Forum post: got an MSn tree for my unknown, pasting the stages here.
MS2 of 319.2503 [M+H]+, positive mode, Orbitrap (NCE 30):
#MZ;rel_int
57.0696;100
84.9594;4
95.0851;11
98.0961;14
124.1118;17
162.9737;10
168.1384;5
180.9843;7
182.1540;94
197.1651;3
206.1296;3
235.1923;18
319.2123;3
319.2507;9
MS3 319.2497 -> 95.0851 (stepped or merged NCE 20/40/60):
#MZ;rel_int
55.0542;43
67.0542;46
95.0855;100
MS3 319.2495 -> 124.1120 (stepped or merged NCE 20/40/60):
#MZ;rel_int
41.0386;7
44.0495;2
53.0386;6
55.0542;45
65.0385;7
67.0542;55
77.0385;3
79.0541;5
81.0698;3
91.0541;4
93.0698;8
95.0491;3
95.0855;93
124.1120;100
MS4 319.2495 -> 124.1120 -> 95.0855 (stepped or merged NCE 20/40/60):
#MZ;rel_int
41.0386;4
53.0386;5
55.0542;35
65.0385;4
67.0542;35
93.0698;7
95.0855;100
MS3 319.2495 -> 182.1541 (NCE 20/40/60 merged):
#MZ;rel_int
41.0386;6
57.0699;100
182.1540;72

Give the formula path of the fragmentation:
C18H31N4O+ -(C10H17N3O)-> C8H14N+ -(CH3N)-> C7H11+
C18H31N4O+ -(C7H11N3)-> C11H20NO+
formula	C18H30N4O
smiles	CC(C)(C)C(=O)N1CCCC(Cn2cc(C3CCCC3)nn2)C1
